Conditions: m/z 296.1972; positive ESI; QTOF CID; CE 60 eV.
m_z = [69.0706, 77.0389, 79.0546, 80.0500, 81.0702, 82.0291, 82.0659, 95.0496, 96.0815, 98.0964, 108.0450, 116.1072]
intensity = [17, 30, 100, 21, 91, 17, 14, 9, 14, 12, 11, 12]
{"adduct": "[M+H]+", "neutral_mass": "295.1896", "formula": "C15H25N3O3", "rdbe": "5", "smiles": "CN(C)C(CNC(=O)N1CCC(CO)CC1)c1ccco1", "name": "N-[2-(dimethylamino)-2-(furan-2-yl)ethyl]-4-(hydroxymethyl)piperidine-1-carboxamide"}
